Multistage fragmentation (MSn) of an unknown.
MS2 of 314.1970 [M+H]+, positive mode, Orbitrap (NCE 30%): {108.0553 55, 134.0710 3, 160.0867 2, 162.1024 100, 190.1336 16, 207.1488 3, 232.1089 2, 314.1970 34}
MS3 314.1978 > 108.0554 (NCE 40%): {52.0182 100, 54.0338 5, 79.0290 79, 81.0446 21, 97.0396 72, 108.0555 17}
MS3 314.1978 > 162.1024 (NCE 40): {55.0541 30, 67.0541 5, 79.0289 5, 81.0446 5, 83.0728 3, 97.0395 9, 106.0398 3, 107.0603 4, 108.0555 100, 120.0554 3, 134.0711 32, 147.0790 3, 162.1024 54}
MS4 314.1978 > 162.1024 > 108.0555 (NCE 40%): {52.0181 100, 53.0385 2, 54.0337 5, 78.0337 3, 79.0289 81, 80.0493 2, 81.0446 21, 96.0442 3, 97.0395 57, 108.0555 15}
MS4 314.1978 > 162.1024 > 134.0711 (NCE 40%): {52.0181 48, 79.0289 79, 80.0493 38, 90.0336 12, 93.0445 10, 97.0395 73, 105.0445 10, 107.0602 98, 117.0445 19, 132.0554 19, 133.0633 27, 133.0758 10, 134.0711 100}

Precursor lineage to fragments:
C17H24N5O+ -(C12H18N2O)-> C5H6N3+
C17H24N5O+ -(C8H12N2O)-> C9H12N3+ -(C4H6)-> C5H6N3+
C17H24N5O+ -(C8H12N2O)-> C9H12N3+ -(C2H4)-> C7H8N3+
{"formula": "C17H23N5O", "smiles": "CC(C)(C)c1ccc(OCC2CCN(c3cnccn3)C2)nn1"}
